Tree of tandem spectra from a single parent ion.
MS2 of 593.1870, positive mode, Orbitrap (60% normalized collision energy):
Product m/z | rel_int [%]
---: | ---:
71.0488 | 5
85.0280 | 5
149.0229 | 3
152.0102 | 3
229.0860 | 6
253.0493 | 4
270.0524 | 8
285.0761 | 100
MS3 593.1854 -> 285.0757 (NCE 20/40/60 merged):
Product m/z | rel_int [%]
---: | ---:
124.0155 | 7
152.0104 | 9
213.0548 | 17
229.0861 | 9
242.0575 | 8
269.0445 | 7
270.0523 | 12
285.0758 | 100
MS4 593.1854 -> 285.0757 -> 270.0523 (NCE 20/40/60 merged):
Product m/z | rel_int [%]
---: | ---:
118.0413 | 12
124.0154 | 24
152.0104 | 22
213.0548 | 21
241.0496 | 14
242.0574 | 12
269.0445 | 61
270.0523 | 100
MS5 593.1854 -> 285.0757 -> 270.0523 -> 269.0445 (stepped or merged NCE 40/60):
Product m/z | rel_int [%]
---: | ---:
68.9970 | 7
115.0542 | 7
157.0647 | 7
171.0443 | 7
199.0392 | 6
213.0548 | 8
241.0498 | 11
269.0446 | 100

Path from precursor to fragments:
C28H33O14+ -(C12H20O9)-> C16H13O5+ -(CH3)-> C15H10O5+ -(H)-> C15H9O5+
How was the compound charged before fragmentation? [M+H]+
Determine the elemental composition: C28H32O14
Predicted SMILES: COc1ccc(-c2coc3cc(OC4OC(COC5OC(C)C(O)C(O)C5O)C(O)C(O)C4O)cc(O)c3c2=O)cc1
